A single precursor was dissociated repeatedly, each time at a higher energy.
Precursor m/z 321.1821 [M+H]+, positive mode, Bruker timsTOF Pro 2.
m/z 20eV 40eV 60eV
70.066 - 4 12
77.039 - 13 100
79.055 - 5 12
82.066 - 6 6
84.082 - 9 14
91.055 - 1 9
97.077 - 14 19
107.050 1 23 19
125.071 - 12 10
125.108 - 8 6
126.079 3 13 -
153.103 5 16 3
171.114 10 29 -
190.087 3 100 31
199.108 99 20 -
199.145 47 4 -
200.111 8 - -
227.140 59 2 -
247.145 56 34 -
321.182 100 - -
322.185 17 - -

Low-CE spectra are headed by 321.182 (C17H25N2O4+); high-CE spectra are headed by 77.039 (C6H5+).
What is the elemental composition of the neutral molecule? C17H24N2O4. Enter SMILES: CCOC(=O)C(C)N1CCCN(C(=O)Oc2ccccc2)CC1.
